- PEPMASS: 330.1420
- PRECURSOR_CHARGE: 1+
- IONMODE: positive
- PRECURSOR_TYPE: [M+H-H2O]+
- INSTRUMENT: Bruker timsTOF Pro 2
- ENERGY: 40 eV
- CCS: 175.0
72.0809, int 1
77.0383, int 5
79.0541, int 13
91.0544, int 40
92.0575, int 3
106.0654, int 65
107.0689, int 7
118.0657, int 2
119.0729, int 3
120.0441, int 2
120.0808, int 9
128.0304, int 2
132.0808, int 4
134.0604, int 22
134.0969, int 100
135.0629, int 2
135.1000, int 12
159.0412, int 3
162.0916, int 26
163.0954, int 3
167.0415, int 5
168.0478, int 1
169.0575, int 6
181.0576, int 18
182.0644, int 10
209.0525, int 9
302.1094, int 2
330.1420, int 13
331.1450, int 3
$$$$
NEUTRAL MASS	347.1445
PRECURSOR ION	C18H18F2N3O+
FRAGMENTS	134.0969 C9H12N+; 106.0654 C7H8N+; 91.0544 C7H7+
FORMULA	C18H19F2N3O2
RDBE	10
GROUPS	amide, aniline nitrogen, benzene ring, aryl fluoride
SMILES	CCN(C(=O)CNc1cc(F)c(F)cc1NC(C)=O)c1ccccc1
NAME	2-[(2-acetamido-4,5-difluorophenyl)amino]-N-ethyl-N-phenylacetamide
